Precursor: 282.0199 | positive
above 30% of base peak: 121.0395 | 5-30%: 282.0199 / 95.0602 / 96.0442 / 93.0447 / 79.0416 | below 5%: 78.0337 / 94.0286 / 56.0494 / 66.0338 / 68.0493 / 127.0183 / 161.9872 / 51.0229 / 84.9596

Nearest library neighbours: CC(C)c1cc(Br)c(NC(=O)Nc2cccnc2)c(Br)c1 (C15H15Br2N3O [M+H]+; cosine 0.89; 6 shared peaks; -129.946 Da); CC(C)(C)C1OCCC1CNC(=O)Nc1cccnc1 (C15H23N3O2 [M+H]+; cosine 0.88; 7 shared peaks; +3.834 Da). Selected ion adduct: [M+H]+. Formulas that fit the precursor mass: C7H6ClF2N5O3 (-0.4 ppm), C12H9Cl2N3O (+1.3 ppm), C11H9ClN3O2P (+1.9 ppm), C10H8ClN5OS (-4.2 ppm), C10H14Cl2NO2P (-4.6 ppm); 24 CHNOPSFCl formulas within 5 ppm. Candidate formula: C12H9Cl2N3O. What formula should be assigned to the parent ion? C12H10Cl2N3O+. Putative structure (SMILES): c1(NC(=O)Nc2cc(Cl)ccc2Cl)cccnc1. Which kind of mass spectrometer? Orbitrap ID-X, MSn scans merged into one pseudo-MS2. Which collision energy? NCE 20/30/40/60 merged.
